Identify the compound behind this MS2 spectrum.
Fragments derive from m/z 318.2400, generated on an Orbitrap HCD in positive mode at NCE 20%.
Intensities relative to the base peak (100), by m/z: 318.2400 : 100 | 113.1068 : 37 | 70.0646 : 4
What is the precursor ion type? [M+H]+
Ion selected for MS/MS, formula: C16H28N7+
m/z 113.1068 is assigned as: C6H13N2+
Which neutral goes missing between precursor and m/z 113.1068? C10H15N5
Candidate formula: C16H27N7
Degrees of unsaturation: 7
What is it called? N,N-DIETHYL-5-METHYL-2-[(4-METHYLPIPERAZIN-1-YL)METHYL]-[1,2,4]TRIAZOLO[1,5-A]PYRIMIDIN-7-AMINE
What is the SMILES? CCN(CC)c1cc(C)nc2nc(CN3CCN(C)CC3)nn12
